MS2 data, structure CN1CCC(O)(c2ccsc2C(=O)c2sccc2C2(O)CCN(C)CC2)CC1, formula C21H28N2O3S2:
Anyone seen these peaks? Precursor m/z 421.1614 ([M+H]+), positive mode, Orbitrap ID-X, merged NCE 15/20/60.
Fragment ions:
|| m/z || relative abundance || ion ||
|| 42.0337 || 4 || C2H4N+ ||
|| 44.0493 || 7 || C2H6N+ ||
|| 58.0648 || 100 || C3H8N+ ||
|| 70.0648 || 18 || C4H8N+ ||
|| 72.0804 || 5 || C4H10N+ ||
|| 98.0960 || 2 || C6H12N+ ||
|| 176.0530 || 7 || C10H10NS+ ||
|| 269.0337 || 2 ||  ||
|| 324.0875 || 4 || C19H18NS2+ ||
|| 367.1294 || 15 || C21H23N2S2+ ||
|| 385.1403 || 54 || C21H25N2OS2+ ||
|| 403.1512 || 8 || C21H27N2O2S2+ ||
|| 421.1617 || 8 || C21H29N2O3S2+ ||
